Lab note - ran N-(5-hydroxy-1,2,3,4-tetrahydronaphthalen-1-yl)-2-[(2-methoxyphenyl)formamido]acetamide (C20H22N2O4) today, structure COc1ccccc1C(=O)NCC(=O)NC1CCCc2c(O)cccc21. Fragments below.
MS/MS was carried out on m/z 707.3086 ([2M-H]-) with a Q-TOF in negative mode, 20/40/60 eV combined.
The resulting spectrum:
peakList = [(145.067,8),(207.077,3),(353.151,100)]
CCS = 251.5
